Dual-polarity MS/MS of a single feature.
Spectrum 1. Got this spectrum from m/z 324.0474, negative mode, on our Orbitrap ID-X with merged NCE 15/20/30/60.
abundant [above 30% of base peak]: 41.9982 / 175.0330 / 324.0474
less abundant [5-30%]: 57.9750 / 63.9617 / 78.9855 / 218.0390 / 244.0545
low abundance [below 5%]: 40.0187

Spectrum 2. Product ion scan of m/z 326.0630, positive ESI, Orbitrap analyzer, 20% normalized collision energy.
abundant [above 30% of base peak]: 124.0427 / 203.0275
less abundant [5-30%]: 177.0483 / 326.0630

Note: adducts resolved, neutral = 325.0547 from 324.0474 as [M-H]-, 325.0557 from 326.0630 as [M+H]+.
FORMULA: C13H15N3O3S2
FRAGMENTS: from the [M+H]+ precursor, 203.0275 C10H7N2OS+, 177.0483 C9H9N2S+, 124.0427 C3H10NO2S+
SMILES: CS(=O)(=O)CCNC(=O)Nc1cc(-c2ccccc2)ns1
